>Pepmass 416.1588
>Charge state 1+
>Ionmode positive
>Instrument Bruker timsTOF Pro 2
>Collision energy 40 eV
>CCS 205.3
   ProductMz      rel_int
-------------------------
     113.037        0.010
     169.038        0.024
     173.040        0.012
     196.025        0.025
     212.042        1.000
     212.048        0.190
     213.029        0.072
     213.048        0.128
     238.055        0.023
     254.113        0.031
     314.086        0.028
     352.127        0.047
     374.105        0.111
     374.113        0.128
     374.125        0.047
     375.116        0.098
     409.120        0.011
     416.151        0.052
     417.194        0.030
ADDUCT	[M+Na]+
FORMULA	C22H23N3O4
GROUPS	ester; amide; benzene ring; pyridine; pyrimidine
SMILES	Cc1ccc(C(CC(=O)OC(C)C)NC(=O)c2cnc3ccccn3c2=O)cc1
